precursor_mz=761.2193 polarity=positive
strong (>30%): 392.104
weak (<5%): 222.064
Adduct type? [2M+Na]+. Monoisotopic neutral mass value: 369.1147. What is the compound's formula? C19H19N3O3S. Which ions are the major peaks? 222.064 C11H9N3NaO+. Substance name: 2-(2,5-dimethylbenzenesulfonamido)-N-(quinolin-8-yl)acetamide. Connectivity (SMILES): Cc1ccc(C)c(S(=O)(=O)NCC(=O)Nc2cccc3cccnc23)c1. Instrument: Bruker timsTOF Pro 2. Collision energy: 40 eV. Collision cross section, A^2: 269.2.
